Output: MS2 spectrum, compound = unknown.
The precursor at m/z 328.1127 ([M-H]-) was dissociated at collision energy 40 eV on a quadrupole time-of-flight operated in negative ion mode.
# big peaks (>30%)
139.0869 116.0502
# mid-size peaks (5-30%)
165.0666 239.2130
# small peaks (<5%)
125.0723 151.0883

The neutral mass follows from [M-H]- as 328.1127 + 1.0073 = 329.1200 Da.
Within 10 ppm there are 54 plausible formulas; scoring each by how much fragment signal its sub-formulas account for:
C17H19N3O2S +0.5 ppm, 95%
C12H14F3N7O -3.7 ppm, 95%
C14H17F2N3O4 +3.8 ppm, 95%
C13H19N3O7 -7.1 ppm, 95%
No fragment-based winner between C17H19N3O2S and C13H19N3O7; C17H19N3O2S is assigned (+0.5 ppm, RDBE 10).
Interpreting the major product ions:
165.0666 C8H9N2O2-, loss of C9H9NS
151.0883 C8H11N2O-, loss of C9H7NOS
139.0869 C7H11N2O-, loss of C10H7NOS
125.0723 C6H9N2O-, loss of C11H9NOS
116.0502 C8H6N-, loss of C9H12N2O2S
Fragments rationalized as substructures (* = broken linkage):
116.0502 *c1c[nH]c2ccccc12
The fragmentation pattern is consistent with O=C(NCC1CC1)C1CSCN1C(=O)c1c[nH]c2ccccc12, formula C17H19N3O2S.
